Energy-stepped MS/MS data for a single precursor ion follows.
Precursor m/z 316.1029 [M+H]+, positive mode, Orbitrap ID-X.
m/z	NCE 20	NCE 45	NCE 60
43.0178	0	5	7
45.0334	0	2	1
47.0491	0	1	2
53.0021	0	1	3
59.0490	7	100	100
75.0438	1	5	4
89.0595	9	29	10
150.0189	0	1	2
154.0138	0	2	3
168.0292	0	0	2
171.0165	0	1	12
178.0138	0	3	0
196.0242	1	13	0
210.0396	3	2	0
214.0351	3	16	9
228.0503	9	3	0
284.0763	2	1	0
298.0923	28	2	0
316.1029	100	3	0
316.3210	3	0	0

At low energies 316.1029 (C13H18NO8+) dominates the spectrum; 59.0490 (C3H7O+) does so at high energies.
From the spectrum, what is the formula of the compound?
C13H17NO8
Class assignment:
Pyridines and derivatives / Pyridinecarboxylic acids and derivatives
Top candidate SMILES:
COC(=O)c1c(OC)c(=O)c(C(=O)O)cn1CC(OC)OC
